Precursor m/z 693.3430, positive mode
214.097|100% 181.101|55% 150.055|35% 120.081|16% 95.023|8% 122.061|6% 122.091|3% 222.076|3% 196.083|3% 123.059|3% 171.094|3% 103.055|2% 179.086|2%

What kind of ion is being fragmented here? [2M+H]+
Molecular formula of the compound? C22H22N2O2
Predicted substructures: amide; benzene ring; pyridine
Annotation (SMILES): Cc1ccn(CC(=O)NC(C)(c2ccccc2)c2ccccc2)c(=O)c1
Instrument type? Bruker timsTOF Pro 2
Which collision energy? 60 eV
Collision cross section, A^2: 254.4
